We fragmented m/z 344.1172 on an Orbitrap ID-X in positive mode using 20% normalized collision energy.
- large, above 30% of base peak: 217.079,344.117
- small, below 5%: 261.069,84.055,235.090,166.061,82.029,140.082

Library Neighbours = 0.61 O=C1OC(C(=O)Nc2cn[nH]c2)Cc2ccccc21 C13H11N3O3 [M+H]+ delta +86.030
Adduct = [M+H]+
Candidate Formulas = C16H17N5O2S (-1.1 ppm), C10H16F3N5O5 (-1.3 ppm), C24H13N3 (-3.0 ppm), C12H20ClF2N3O4 (-3.3 ppm); 32 CHNOPSFCl formulas within 5 ppm
Formula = C16H17N5O2S
Smiles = Cc1ccc(C)c2sc(N3CC(OC(=O)c4cn(C)nn4)C3)nc12
